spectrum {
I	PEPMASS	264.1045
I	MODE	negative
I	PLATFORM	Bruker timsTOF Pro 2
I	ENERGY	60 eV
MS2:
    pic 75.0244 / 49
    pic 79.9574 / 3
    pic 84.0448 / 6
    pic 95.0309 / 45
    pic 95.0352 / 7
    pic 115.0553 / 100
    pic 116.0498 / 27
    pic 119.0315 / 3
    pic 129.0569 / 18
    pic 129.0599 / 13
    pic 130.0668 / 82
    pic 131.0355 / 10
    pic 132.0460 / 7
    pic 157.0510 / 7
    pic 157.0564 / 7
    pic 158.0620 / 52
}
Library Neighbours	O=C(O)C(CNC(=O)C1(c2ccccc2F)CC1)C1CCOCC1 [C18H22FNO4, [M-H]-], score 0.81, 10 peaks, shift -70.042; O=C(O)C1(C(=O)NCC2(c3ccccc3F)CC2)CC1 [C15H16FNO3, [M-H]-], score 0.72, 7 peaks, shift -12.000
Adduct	[M-H]-
Formula	C14H16FNO3
Precursor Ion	C14H15FNO3-
Fragments	157.0510 C10H7NO-; 131.0355 C8H5NO-; 115.0553 C9H7-; 95.0352 C5H5NO-; 84.0448 C4H6NO-; 75.0244 C6H3-
Smiles	O=C(O)CCCNC(=O)C1(c2ccccc2F)CC1
